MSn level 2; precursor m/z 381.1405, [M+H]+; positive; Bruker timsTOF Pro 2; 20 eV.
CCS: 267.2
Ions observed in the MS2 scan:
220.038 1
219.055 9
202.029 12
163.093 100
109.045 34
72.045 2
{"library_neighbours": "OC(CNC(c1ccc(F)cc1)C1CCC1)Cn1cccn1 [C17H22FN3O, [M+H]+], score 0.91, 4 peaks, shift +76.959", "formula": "C17H21FN4O3S", "smiles": "NS(=O)(=O)c1cnn(CCC(=O)NC(c2ccc(F)cc2)C2CCC2)c1", "name": "N-[cyclobutyl(4-fluorophenyl)methyl]-3-(4-sulfamoyl-1H-pyrazol-1-yl)propanamide"}
